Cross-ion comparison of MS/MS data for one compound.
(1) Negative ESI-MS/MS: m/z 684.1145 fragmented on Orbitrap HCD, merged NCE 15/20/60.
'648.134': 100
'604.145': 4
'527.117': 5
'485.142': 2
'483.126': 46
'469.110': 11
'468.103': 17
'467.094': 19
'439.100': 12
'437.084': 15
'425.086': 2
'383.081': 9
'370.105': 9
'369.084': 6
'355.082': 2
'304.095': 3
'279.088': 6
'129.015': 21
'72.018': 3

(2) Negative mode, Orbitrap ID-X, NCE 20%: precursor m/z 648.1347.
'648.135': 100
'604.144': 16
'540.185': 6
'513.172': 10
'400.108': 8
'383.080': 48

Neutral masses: 649.1451 from 684.1145 as [M+Cl]-; 649.1420 from 648.1347 as [M-H]-.
formula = C31H25F2N5O7S
fragments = from the [M+Cl]- precursor, 648.134 C31H24F2N5O7S-; 604.145 C30H24F2N5O5S-
smiles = COc1ncc(-c2ccc3c(Nc4cc(Oc5cc(F)cc(F)c5)cc(C(=O)O)c4)c(S(=O)(=O)NC4CC4)cnc3c2)c(OC)n1
